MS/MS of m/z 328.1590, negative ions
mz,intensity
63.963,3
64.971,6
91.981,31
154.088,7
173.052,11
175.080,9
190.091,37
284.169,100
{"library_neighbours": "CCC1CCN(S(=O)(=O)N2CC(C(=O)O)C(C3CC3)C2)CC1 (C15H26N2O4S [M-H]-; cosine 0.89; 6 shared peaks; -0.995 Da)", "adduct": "[M-H]-", "candidate_formulas": "C16H27NO4S (+0.6 ppm), C12H20F5N5 (+7.3 ppm), C11H25ClFN5O3 (+10.0 ppm); 33 CHNOPSFCl formulas within 10 ppm", "formula": "C16H27NO4S", "neutral_losses": "CO2 (carbon dioxide) to 284.169", "groups": "carboxylic acid; sulfonamide; pyrrolidine", "smiles": "C1CCCCC1(C)CS(=O)(=O)N1CCC2(C(=O)O)CCCC12", "name": "rac-(3aR,6aS)-1-[(1-methylcyclohexyl)methanesulfonyl]-octahydrocyclopenta[b]pyrrole-3a-carboxylic acid", "instrument": "Bruker timsTOF Pro 2", "collision_energy": "40 eV", "ccs": "176.8"}
